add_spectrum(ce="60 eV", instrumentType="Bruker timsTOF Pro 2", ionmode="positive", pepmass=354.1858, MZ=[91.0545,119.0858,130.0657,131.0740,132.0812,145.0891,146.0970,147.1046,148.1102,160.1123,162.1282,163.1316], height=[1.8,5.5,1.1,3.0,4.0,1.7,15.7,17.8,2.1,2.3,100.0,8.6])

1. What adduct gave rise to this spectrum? [M+H]+
2. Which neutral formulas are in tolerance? C12H22F3N7O2 (-0.5 ppm), C17H27N3O3S (+3.4 ppm), C12H25F2N7OS (-6.8 ppm), C16H26F3NO4 (-8.1 ppm); 40 CHNOPSFCl formulas within 10 ppm
3. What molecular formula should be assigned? C17H27N3O3S
4. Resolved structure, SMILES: Cc1cc(C)c(N2CCN(S(=O)(=O)N3CCOCC3)CC2)c(C)c1
